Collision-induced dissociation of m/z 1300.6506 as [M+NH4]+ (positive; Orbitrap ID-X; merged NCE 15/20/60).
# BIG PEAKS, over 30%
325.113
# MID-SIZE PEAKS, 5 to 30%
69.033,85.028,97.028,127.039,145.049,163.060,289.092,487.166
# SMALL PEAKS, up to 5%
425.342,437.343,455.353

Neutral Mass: 1282.6194
Precursor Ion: C60H102NO29+
Fragments: 487.166 C18H31O15+; 325.113 C12H21O10+; 163.060 C6H11O5+; 145.049 C6H9O4+; 85.028 C4H5O2+
Formula: C60H98O29
Rdbe: 12
Class: Lipids and lipid-like molecules > Prenol lipids > Terpene glycosides
Groups: carboxylic acid, alcohol, glycoside
Smiles: CC1(C)CC2C3=CCC4C5(C)CCC(OC6OC(CO)C(O)C(OC7OC(CO)C(O)C(OC8OC(CO)C(O)C(OC9OC(COC%10OC(CO)C(O)C(O)C%10O)C(O)C(O)C9O)C8O)C7O)C6O)C(C)(C)C5CCC4(C)C3(C)CCC2(C(=O)O)CC1O
